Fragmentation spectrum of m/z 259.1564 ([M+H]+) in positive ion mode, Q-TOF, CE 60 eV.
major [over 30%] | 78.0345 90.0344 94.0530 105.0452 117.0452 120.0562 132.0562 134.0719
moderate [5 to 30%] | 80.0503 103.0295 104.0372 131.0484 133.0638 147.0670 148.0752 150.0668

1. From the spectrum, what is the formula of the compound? C14H18N4O
2. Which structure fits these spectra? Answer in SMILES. Cc1cc(N)ncc1-c1noc(C2(C)CCCC2)n1
